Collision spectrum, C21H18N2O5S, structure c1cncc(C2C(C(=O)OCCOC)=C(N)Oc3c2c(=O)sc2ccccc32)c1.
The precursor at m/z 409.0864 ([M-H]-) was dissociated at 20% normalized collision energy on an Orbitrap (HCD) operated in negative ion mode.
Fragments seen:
65.9978 (12, C3NO-), 142.0498 (100, C6H8NO3-), 177.0002 (47, C9H5O2S-), 409.0836 (12, C21H17N2O5S-)
